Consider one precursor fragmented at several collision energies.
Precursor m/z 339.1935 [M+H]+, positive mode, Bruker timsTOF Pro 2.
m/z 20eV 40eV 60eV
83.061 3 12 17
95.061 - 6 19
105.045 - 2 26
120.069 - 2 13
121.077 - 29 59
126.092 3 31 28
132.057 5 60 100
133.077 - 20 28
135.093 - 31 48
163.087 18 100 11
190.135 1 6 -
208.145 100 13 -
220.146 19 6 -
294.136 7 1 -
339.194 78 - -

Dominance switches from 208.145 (C11H18N3O+) to 132.057 (C7H6N3+) across the collision energy range.
fragments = 220.146 C12H18N3O+; 208.145 C11H18N3O+; 163.087 C9H11N2O+; 135.093 C8H11N2+; 133.077 C8H9N2+; 132.057 C7H6N3+; 126.092 C7H12NO+; 121.077 C7H9N2+
formula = C18H22N6O
smiles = CCN1C(=O)CCC(CNc2ccnc(C#N)c2)C1c1nccn1C
